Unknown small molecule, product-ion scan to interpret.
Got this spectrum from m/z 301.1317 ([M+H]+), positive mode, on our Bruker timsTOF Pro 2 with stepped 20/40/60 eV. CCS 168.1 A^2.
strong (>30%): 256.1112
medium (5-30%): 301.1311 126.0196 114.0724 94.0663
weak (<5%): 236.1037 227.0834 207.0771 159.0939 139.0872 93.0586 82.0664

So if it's [M+H]+, the molecule itself is 301.1317 - 1.0073 = 300.1244 Da.
At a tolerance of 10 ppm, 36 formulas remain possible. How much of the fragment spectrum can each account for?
C12H17FN4O4 +3.5 ppm, 100%
C10H19F3N4OS +4.2 ppm, 100%
C10H14F2N8O -4.8 ppm, 91%
C11H20F3N2O2P +9.9 ppm, 93%
Fragment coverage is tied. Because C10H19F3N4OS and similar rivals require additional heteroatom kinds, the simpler C12H17FN4O4 is chosen (+3.5 ppm; RDBE 6).
Candidate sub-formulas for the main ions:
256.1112 C11H15FN3O3+, loss of formamide (or NH3 + CO) (CH3NO)
114.0724 C6H9FN+, loss of C6H9N3O4
Fragmentation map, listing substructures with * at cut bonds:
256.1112 *CN1CC(F)CC1CNC(=O)c1cc(OC)no1
114.0724 *CC1CC(F)CN1C*
Assigned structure COc1cc(C(=O)NCC2CC(F)CN2CC(N)=O)on1; molecular formula C12H17FN4O4.
